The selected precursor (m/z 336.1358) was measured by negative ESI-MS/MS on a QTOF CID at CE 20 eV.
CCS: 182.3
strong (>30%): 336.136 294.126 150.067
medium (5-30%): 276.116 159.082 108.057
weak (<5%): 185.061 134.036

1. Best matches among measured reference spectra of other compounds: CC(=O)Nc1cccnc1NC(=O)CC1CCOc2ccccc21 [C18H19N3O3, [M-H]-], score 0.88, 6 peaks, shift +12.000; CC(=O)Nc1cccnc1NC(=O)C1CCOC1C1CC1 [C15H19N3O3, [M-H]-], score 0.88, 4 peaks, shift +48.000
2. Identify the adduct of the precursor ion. [M-H]-
3. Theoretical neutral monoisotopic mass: 337.1426
4. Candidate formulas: C19H19N3O3 (+1.3 ppm), C9H17F2N9O3 (+2.5 ppm), C14H25F2N3S2 (-8.1 ppm); 50 CHNOPSFCl formulas within 10 ppm
5. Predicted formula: C19H19N3O3
6. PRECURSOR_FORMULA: C19H18N3O3-
7. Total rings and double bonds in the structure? 12
8. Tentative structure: CC(=O)Nc1cccnc1NC(=O)C1CC12CCOc1ccccc12
